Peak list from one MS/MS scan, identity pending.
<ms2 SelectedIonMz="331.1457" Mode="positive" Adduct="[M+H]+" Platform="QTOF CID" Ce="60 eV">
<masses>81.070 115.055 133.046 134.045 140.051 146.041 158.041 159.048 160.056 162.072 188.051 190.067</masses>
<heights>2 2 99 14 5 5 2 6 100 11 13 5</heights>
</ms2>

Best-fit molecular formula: C18H19FN2O3. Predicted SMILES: Cc1nc2cc(F)ccc2cc1C(=O)NC1CCC(C(=O)O)CC1. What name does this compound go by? 4-(7-fluoro-2-methylquinoline-3-amido)cyclohexane-1-carboxylic acid.
